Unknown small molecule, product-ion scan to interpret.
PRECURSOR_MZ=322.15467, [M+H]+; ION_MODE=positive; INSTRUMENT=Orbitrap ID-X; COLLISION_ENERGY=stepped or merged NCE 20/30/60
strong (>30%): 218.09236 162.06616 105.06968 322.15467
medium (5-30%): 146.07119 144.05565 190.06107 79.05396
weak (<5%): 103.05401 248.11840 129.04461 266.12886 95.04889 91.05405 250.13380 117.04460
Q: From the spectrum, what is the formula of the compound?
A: C19H19N3O2
Q: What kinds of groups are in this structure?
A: ester, benzene ring, pyrimidine
Q: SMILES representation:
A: CCOC(=O)c1nc(NC(C)c2ccccc2)c2ccccc2n1
